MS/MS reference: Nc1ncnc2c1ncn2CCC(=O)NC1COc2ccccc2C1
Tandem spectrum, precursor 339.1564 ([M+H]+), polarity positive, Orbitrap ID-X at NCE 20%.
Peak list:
strong (>30%): 136.062 [C5H6N5+] 190.072 [C8H8N5O+] 339.156 [C17H19N6O2+]
medium (5-30%): 204.102 [C12H14NO2+]
weak (<5%): 133.065 [C9H9O+]
